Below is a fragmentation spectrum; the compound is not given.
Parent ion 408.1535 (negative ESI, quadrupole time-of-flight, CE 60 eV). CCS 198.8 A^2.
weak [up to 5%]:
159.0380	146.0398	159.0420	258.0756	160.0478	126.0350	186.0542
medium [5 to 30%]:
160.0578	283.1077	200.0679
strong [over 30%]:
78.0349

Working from [M+HCOO]-: M = 408.1535 - 44.9982 = 363.1553 Da.
Exam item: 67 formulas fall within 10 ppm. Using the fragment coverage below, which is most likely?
C17H25N5S2 +0.4 ppm, 98%
C17H17N9O -0.9 ppm, 98%
C19H20F3N3O -1.5 ppm, 100%
C14H18FN9O2 -4.0 ppm, 100%
C16H21F4N3O2 -4.7 ppm, 99%
Fragments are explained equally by C19H20F3N3O and C14H18FN9O2; identified formula C19H20F3N3O (-1.5 ppm, RDBE 10).
Interpretation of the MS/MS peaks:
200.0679 C10H9F3N-, loss of C10H12N2O3
146.0398 C9H5FN-, loss of C11H16F2N2O3
78.0349 C5H4N-, loss of C15H17F3N2O3
Best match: c1(CN2CCC(NC(=O)c3cccnc3)CC2)cccc(C(F)(F)F)c1 [C19H20F3N3O]
